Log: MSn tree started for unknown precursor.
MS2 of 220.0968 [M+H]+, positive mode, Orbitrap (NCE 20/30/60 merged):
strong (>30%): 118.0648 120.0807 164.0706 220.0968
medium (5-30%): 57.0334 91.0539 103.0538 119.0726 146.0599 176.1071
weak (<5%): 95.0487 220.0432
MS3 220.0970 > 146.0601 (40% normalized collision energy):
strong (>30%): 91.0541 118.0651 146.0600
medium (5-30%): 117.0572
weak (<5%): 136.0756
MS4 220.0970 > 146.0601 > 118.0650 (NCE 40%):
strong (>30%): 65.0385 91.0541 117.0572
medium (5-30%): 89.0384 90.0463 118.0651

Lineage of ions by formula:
C12H14NO3+ -(C3H6O2)-> C9H8NO+ -(CO)-> C8H8N+
Neutral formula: C12H13NO3. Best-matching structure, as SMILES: CCC(=O)N1CCc2cc(C(=O)O)ccc21. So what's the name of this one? 1-Propionylindoline-5-carboxylic acid.
